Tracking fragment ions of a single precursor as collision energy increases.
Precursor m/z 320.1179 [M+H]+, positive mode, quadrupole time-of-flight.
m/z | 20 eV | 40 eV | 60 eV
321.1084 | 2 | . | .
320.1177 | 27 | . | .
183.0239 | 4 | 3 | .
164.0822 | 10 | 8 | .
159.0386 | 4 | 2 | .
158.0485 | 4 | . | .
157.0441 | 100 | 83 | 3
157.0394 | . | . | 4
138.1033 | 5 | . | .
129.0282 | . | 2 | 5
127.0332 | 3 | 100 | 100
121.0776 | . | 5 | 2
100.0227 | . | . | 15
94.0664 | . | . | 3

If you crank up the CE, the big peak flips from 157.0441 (C6H9N2OS+) to 127.0332 (C5H7N2S+).
Assign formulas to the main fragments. 164.0822 C8H10N3O+; 157.0441 C6H9N2OS+; 127.0332 C5H7N2S+; 100.0227 C4H6NS+
Which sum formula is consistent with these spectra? C14H17N5O2S
Structural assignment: O=C(Nc1nc2c(s1)COCC2)NC1CCc2[nH]ncc2C1
Putative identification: 1-{4H,6H,7H-pyrano[4,3-d][1,3]thiazol-2-yl}-3-(4,5,6,7-tetrahydro-1H-indazol-5-yl)urea
